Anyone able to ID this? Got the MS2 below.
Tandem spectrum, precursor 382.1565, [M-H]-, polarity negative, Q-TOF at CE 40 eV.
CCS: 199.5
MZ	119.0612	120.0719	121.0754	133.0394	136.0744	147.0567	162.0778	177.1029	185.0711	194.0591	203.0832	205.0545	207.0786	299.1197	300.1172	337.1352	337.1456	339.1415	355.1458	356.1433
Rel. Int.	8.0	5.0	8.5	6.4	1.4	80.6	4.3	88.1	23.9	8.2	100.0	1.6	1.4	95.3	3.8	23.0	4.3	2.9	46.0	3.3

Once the [M-H]- adduct is accounted for, M = 382.1565 + 1.0073 = 383.1638 Da.
10 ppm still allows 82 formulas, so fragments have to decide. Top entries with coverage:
C16H23ClFN7O +0.3 ppm, 100%
C15H23FN7O2P +0.8 ppm, 100%
C24H21N3O2 +1.0 ppm, 97%
C16H25N5O4S +2.7 ppm, 100%
Coverage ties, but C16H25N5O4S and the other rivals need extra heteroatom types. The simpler C24H21N3O2 is right (+1.0 ppm; RDBE 16).
Taking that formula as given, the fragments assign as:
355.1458 C23H19N2O2-, loss of hydrogen cyanide (CHN)
299.1197 C20H15N2O-, loss of C4H5NO
203.0832 C11H11N2O2-, loss of C13H9N
177.1029 C10H13N2O-, loss of C14H7NO
147.0567 C8H7N2O-, loss of C16H13NO
Structural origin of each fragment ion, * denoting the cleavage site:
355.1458 *c1ccccc1-c1ccccc1C(=O)Nc1ccc(NC(=O)CC)c(C)c1
299.1197 *Nc1ccc(NC(=O)c2ccccc2-c2ccccc2*)cc1C
203.0832 *C(=O)Nc1ccc(NC(=O)CC)c(C)c1
177.1029 *Nc1ccc(NC(=O)CC)c(C)c1
Result: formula C24H21N3O2, SMILES CCC(=O)Nc1ccc(NC(=O)c2ccccc2-c2ccccc2C#N)cc1C
